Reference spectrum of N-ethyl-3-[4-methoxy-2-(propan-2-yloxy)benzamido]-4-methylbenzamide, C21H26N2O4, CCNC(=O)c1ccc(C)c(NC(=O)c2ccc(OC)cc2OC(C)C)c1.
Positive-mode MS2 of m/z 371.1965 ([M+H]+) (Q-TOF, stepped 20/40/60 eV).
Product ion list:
371.196 : 20 C21H27N2O4+; 329.150 : 94 C18H21N2O4+; 284.093 : 67 C16H14NO4+; 179.119 : 35 C10H15N2O+; 151.040 : 100 C8H7O3+; 134.061 : 39 C8H8NO+;
108.081 : 35 C7H10N+; 106.066 : 11 C7H8N+
